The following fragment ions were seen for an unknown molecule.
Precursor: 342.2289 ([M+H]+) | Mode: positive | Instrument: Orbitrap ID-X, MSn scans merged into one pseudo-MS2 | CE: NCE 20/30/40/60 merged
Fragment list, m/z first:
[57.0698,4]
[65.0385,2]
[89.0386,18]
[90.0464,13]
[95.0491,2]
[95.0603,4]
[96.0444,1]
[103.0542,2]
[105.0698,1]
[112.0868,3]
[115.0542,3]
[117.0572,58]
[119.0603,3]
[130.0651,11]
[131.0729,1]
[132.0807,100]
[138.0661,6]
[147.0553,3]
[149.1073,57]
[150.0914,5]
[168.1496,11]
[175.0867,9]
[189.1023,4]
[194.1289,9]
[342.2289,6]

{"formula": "C19H27N5O", "smiles": "CCc1c(NC(=O)NC2CCCc3cccnc32)cnn1CC(C)C"}
